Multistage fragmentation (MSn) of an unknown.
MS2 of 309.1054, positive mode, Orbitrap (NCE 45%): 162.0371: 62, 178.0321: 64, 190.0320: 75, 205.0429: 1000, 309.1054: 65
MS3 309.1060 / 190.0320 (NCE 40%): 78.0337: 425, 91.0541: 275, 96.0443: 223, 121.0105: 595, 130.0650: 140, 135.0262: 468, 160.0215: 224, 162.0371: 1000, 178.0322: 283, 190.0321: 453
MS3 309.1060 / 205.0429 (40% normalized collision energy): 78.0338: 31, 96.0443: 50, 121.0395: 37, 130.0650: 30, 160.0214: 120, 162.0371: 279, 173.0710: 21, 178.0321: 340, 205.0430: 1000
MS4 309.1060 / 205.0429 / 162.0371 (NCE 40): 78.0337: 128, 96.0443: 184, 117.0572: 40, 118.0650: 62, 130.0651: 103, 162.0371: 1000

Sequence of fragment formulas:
C18H17N2OS+, minus C8H9N gives C10H8NOS+
C18H17N2OS+, minus C8H8 gives C10H9N2OS+, minus CHNO gives C9H8NS+
1. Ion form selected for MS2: [M+H]+
2. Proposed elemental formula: C18H16N2OS
3. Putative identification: N-(1-PHENYLETHYL)-6-(THIOPHEN-2-YL)PYRIDINE-3-CARBOXAMIDE
4. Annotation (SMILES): CC(NC(=O)c1ccc(-c2cccs2)nc1)c1ccccc1
